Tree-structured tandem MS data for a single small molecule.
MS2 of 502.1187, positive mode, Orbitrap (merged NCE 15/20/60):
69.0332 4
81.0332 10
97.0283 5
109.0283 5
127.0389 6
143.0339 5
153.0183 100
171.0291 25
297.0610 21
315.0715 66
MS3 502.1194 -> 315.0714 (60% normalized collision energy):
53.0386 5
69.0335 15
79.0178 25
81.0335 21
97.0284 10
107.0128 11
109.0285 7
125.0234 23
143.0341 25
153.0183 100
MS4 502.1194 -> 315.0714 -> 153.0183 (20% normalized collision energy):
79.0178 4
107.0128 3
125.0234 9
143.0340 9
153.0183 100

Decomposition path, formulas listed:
C20H24NO14+ -(C7H9NO5)-> C13H15O9+ -(C6H10O5)-> C7H5O4+
Adduct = [M+NH4]+
Formula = C20H20O14
Smiles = O=C(OCC1OC(OC(=O)c2cc(O)c(O)c(O)c2)C(O)C(O)C1O)c1cc(O)c(O)c(O)c1
